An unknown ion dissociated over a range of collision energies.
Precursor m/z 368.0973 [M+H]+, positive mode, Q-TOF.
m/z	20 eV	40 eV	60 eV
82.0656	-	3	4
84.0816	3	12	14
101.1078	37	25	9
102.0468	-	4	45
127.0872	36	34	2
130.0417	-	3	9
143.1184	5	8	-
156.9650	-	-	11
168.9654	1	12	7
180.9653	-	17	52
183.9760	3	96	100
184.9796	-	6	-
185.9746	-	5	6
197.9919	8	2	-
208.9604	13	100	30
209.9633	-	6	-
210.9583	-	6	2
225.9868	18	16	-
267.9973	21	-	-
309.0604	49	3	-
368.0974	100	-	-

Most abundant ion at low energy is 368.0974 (C16H23BrN3O2+); at high energy it is 183.9760 (C7H7BrN+).
What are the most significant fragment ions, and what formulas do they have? 309.0604 C14H18BrN2O+; 267.9973 C11H11BrNO2+; 225.9868 C9H9BrNO+; 208.9604 C9H6BrO+; 183.9760 C7H7BrN+; 180.9653 C8H6Br+; 168.9654 C7H6Br+; 156.9650 C6H6Br+
Which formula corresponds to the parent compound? C16H22BrN3O2
SMILES: CC(=O)NC(CC(=O)N1CCC(CN)C1)c1ccc(Br)cc1
